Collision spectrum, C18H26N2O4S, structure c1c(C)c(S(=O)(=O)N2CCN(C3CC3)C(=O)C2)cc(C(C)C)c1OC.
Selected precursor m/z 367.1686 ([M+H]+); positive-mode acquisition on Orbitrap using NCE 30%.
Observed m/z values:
227.0735 (100, C11H15O3S+), 181.1221 (79), 163.1114 (72, C11H15O+), 339.1736 (45, C17H27N2O3S+), 179.1064 (37), 111.0913 (30, C6H11N2+), 175.0532 (27, C6H11N2O2S+), 211.0787 (26, C11H15O2S+), 191.1175 (25), 112.0992 (25, C6H12N2+), 133.1006 (21, C10H13+)
